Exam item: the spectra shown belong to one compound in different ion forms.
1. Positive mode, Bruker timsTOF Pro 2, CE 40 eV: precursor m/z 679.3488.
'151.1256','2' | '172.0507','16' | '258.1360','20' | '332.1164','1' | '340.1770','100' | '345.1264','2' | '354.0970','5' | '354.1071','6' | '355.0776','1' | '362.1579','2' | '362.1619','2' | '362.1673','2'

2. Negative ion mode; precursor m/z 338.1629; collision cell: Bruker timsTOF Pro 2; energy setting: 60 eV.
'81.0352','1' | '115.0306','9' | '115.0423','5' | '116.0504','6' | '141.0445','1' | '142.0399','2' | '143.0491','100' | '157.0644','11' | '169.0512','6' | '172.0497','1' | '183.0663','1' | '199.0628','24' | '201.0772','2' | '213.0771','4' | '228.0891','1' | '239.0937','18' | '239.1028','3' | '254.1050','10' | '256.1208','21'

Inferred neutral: 339.1708 from 679.3488 as [2M+H]+, 339.1702 from 338.1629 as [M-H]-
{"formula": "C18H21N5O2", "fragments": "from the [2M+H]+ precursor, 340.1770 C18H22N5O2+, 258.1360 C13H16N5O+, 172.0507 C9H6N3O+", "smiles": "CC1CC1C(=O)NC1CCN(C(=O)c2ccc(-c3ncn[nH]3)cc2)C1"}
